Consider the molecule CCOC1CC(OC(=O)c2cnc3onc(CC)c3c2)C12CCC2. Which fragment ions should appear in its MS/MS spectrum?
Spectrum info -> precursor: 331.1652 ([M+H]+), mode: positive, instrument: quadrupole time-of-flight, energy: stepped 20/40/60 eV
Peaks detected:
77.0385 33
91.0293 29
91.0543 25
93.0449 32
93.0700 30
103.0294 20
109.0399 42
111.0805 20
119.0245 240
137.0350 40
147.0196 56
165.0303 999
193.0616 212
303.1351 24
331.1660 67
CCS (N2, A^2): 186.8
